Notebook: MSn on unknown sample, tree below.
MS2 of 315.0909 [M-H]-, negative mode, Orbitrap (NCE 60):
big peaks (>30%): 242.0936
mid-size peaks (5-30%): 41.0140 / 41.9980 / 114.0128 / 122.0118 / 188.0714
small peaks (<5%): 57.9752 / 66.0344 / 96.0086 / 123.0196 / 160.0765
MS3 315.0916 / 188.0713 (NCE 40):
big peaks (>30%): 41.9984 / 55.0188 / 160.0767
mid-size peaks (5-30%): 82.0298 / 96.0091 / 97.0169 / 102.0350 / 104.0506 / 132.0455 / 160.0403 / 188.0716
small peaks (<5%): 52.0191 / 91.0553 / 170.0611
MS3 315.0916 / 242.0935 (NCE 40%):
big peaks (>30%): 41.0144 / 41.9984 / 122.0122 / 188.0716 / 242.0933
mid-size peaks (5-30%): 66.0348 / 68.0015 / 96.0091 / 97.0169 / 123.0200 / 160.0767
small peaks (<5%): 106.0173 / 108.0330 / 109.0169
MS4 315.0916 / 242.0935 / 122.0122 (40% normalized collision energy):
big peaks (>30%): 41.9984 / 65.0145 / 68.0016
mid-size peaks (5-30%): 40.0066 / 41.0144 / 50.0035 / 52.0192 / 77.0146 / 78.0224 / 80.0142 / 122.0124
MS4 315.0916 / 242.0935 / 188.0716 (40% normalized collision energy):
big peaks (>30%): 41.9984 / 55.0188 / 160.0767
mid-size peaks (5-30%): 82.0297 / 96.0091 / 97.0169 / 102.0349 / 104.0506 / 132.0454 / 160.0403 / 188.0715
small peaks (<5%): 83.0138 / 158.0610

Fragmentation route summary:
C15H15N4O2S-, minus C4H5N3S gives C11H10NO2-
formula	C15H16N4O2S
smiles	Cc1nnc(NC(=O)C2CC(=O)N(Cc3ccccc3)C2)s1
